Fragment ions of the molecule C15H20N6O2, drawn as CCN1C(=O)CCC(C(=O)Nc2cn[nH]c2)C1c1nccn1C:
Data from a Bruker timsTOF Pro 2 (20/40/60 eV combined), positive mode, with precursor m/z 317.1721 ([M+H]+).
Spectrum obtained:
strong (above 30% of base peak): m/z 234.124,317.173,133.076,83.061,163.088,272.115,189.067,161.071
Collision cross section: 177.8
